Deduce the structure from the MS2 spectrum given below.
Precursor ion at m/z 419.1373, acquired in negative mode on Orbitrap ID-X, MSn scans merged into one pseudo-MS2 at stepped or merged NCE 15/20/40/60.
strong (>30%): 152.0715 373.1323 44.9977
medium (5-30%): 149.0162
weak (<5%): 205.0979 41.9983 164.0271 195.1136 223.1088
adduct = [M+HCOO]-
formula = C20H23ClN2O3
smiles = CC(C(=O)NC1CCc2cc(Cl)ccc21)N1C(=O)C2CCCCC2C1=O
